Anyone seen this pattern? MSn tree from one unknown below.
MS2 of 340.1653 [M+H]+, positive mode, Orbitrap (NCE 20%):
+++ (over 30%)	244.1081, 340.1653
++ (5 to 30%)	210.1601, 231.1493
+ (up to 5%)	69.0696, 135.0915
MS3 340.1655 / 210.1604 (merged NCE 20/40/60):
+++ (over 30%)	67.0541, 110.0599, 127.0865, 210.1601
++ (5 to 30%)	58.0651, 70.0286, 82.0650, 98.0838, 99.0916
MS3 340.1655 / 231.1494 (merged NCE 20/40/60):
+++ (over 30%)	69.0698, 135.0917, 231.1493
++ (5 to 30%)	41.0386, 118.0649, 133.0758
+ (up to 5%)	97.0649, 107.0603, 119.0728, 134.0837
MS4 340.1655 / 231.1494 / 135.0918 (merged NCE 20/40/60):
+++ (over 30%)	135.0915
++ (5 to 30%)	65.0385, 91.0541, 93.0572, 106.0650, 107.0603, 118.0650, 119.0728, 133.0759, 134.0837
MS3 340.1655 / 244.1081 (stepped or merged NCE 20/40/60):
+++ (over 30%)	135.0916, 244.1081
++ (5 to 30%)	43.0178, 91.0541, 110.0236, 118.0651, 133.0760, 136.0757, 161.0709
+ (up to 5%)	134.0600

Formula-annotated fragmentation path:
C19H22N3O3+, minus C5H3NO2 gives C14H19N2O+, minus C6H8O gives C8H11N2+
C19H22N3O3+, minus C6H8O gives C13H14N3O2+
{"formula": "C19H21N3O3", "smiles": "c1noc(C)c1C(=O)Nc1ccc2c(c1)N(C(=O)C1CCCC1)CC2"}
